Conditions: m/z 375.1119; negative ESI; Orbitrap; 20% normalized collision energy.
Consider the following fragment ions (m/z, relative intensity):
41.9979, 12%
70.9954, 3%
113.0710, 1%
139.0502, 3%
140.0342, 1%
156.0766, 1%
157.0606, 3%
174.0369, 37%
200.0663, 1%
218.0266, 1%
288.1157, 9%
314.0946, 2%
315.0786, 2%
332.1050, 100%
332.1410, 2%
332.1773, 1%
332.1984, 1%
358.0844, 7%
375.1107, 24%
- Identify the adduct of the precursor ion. [M-H]-
- What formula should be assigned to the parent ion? C17H19N4O4S-
- Note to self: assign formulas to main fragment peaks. 332.1050 C16H18N3O3S-, 174.0369 C10H8NS-, 41.9979 CNO-
- Any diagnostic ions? 41.9979 = cyanate
- Which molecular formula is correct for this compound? C17H20N4O4S
- Record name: EiM08-03954
- Translate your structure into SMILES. C(CCC(NC(=O)c1sc(-c2ccccc2)nc1C)C(=O)O)NC(N)=O
